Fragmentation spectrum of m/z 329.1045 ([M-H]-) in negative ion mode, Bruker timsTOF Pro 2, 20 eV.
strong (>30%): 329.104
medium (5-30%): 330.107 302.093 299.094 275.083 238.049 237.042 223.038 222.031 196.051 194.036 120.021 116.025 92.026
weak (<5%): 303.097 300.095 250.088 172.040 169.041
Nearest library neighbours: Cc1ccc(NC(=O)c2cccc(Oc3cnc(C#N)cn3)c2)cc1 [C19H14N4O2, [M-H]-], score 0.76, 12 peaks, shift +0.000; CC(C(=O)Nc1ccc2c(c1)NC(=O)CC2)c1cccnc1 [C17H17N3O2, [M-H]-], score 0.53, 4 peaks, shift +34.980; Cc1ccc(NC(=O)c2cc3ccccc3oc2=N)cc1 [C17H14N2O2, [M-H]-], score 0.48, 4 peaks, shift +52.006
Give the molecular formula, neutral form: C19H14N4O2
Give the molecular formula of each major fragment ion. 302.093 C18H12N3O2-; 238.049 C12H6N4O2-; 237.042 C12H5N4O2-; 222.031 C12H4N3O2-; 196.051 C11H6N3O-; 194.036 C11H4N3O-; 120.021 C5H2N3O-; 92.026 C4H2N3-
What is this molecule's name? N-benzyl-3-[(5-cyanopyrazin-2-yl)oxy]benzamide
Structural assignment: N#Cc1cnc(Oc2cccc(C(=O)NCc3ccccc3)c2)cn1
